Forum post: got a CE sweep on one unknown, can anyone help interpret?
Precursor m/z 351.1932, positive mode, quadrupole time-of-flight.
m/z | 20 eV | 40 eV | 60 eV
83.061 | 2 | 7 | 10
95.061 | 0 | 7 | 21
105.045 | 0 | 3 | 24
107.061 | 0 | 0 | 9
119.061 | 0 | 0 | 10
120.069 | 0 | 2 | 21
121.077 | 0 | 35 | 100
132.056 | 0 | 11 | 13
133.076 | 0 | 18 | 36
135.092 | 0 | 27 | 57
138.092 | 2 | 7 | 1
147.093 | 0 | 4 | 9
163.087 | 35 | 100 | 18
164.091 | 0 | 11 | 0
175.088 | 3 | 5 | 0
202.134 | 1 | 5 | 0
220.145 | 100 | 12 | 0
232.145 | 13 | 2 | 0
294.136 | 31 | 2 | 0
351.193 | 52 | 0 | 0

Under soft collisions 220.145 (C12H18N3O+) leads; under hard collisions 121.077 (C7H9N2+) leads.
Which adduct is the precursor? [M+H]+
MS2 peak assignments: 294.136 C16H16N5O+, 232.145 C13H18N3O+, 220.145 C12H18N3O+, 163.087 C9H11N2O+, 135.092 C8H11N2+, 133.076 C8H9N2+, 132.056 C7H6N3+, 121.077 C7H9N2+
Suggest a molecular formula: C19H22N6O
Give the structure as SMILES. Cn1ccnc1C1C(CNc2cccnc2C#N)CCC(=O)N1C1CC1
